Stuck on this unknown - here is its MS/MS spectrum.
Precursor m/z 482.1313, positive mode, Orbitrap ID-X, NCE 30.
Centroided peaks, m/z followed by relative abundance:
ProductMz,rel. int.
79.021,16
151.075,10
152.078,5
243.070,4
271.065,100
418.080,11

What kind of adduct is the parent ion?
[M+H]+
Neutral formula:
C23H23N5O3S2
Best-matching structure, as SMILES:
c1(C(=O)OCC)c(NC(=O)CSc2nnc3c4ccccc4n(CC)c3n2)sc2c1CCC2
